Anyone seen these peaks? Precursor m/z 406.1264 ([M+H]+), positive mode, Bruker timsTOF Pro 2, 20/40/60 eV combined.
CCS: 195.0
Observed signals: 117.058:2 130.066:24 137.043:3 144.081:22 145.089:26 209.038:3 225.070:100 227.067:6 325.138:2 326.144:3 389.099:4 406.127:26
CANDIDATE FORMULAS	C19H23N3O3S2 (+2.6 ppm), C22H19F4NS (+4.2 ppm), C14H23F4N3O2S2 (+5.8 ppm), C11H22F3N7O2S2 (-9.2 ppm); 156 CHNOPSFCl formulas within 10 ppm
FORMULA	C19H23N3O3S2
FRAGMENTS	145.089 C10H11N+, 144.081 C10H10N+, 130.066 C9H8N+
SMILES	CC1Cc2cc(S(N)(=O)=O)ccc2N1CC(=O)N1CCCC1c1cccs1
